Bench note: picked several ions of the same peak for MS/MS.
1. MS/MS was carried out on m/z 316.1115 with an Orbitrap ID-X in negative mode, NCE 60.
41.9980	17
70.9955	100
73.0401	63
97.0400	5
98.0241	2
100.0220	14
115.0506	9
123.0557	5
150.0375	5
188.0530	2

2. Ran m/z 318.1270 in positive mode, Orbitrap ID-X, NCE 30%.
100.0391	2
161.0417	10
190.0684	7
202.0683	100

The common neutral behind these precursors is 317.1188 from 316.1115 as [M-H]-; 317.1197 from 318.1270 as [M+H]+.
- What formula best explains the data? C16H19N3O2S
- Assign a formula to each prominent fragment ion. from the [M+H]+ precursor, 202.0683 C12H12NS+, 190.0684 C11H12NS+
- SMILES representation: CC(=O)NCC(=O)NCc1sc(-c2ccccc2C)nc1C
